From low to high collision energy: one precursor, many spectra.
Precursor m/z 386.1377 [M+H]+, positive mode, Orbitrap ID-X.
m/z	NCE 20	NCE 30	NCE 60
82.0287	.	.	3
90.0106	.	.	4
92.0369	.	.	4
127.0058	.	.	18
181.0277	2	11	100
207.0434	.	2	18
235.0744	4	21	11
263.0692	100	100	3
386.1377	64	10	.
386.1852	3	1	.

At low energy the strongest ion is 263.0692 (C12H12ClN4O+), but at high energy 181.0277 (C7H6ClN4+) outgrows it.
{"formula": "C19H20ClN5O2", "smiles": "COc1cccc(NC(=O)C2CCN(c3nnc4c(Cl)cccn34)CC2)c1", "name": "1-{8-CHLORO-[1,2,4]TRIAZOLO[4,3-A]PYRIDIN-3-YL}-N-(3-METHOXYPHENYL)PIPERIDINE-4-CARBOXAMIDE"}
